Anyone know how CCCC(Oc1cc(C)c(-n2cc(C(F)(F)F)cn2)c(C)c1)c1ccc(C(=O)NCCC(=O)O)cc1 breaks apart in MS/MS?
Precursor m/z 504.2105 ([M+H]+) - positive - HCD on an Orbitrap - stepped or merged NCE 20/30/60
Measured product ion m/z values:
high (> 30 %):
118.041 131.049 [C9H7O+] 159.080 [C11H11O+]
mid (5–30 %):
90.046 160.088 433.175
low (≤ 5 %):
91.054 [C7H7+] 131.085 [C10H11+] 239.080 [C12H10F3N2+] 373.118 [C22H17N2O4+] 415.165 [C25H23N2O4+] 504.212 [C26H29F3N3O4+]
